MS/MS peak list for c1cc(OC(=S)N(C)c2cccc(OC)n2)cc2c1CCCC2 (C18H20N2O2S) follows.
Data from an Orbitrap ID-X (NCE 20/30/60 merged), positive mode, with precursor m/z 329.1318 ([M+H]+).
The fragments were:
329.1325:4[C18H21N2O2S+] 197.0382:2[C8H9N2O2S+] 188.1073:61 181.0433:100[C8H9N2OS+] 165.0661:44 160.1122:21 159.0918:23 149.0962:31[C10H13O+] 131.0856:9[C10H11+] 129.0698:11[C10H9+] 126.0549:90 116.0620:11[C9H8+] 115.0542:2[C9H7+] 108.0444:10[C6H6NO+] 103.0541:2[C8H7+] 93.0208:15[C5H3NO+] 91.0541:58[C7H7+] 80.0493:2[C5H6N+] 53.0385:3[C4H5+]
